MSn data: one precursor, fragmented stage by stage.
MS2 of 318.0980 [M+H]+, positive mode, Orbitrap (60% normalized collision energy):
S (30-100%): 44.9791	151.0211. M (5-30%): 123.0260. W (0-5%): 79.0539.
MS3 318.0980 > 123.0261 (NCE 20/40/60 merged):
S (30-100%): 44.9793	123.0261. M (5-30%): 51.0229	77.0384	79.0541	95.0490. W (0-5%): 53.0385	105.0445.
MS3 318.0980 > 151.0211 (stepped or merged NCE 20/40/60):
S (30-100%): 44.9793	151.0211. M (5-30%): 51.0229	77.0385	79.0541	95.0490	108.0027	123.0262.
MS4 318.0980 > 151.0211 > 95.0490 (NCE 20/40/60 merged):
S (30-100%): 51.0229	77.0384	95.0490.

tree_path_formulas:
C17H20NOS2+ -(C10H13NOS)-> C7H7S+
C17H20NOS2+ -(C9H13NS)-> C8H7OS+ -(C2S)-> C6H7O+
{"formula": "C17H19NOS2", "smiles": "CSc1ccccc1C(=O)N1CCC(c2cccs2)CC1"}
